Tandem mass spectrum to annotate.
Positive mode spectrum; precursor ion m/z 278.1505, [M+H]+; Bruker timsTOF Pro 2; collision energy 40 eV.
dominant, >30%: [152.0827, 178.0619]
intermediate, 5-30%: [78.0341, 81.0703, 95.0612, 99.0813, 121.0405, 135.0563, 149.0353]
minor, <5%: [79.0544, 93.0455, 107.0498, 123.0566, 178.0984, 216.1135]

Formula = C14H19N3O3
Rdbe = 7
Groups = amide, pyridine
Name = N-methyl-6-(2-methyloxane-3-amido)pyridine-3-carboxamide
Smiles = O=C(Nc1ccc(C(=O)NC)cn1)C1CCCOC1C
